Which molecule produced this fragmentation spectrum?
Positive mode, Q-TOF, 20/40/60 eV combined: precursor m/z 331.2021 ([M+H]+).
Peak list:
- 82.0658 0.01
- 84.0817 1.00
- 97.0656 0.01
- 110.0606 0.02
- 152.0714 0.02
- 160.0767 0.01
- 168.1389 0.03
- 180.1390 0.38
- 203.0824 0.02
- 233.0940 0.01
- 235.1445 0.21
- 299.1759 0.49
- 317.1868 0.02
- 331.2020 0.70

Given [M+H]+, one obtains M = 331.2021 - 1.0073 = 330.1948 Da.
10 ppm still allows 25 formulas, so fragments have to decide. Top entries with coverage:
C12H26N8OS -0.6 ppm, 99%
C19H26N2O3 +1.5 ppm, 100%
C14H27ClN6O +4.0 ppm, 99%
In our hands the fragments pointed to C19H26N2O3: +1.5 ppm, RDBE 8.
Main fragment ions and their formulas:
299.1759 C18H23N2O2+, loss of methanol (CH4O)
235.1445 C13H19N2O2+, loss of C6H8O
180.1390 C11H18NO+, loss of C8H9NO2
84.0817 C5H10N+, loss of C14H17NO3; tetrahydropyridinium (piperidine type)
Pretty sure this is COC(=O)c1cccc(NC2CCN(C(=O)CC3CCC3)CC2)c1 - formula checks out as C19H26N2O3.
